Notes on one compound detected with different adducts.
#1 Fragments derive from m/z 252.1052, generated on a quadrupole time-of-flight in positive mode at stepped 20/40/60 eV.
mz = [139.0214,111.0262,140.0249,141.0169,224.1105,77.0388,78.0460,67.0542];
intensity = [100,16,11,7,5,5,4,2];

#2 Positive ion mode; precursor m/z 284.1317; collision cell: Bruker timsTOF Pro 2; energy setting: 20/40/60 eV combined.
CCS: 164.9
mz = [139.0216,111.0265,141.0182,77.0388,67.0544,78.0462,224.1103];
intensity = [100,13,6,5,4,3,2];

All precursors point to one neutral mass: 283.1241 from 252.1052 as [M+H-CH3OH]+, 283.1244 from 284.1317 as [M+H]+.
Formula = C14H21NO3S
Fragments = from the [M+H]+ precursor, 139.0216 C7H7OS+, 111.0265 C6H7S+, 78.0462 C6H6+, 77.0388 C6H5+, 67.0544 C5H7+
Smiles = COC(=O)C(NC(=O)c1cc(C)sc1C)C(C)(C)C
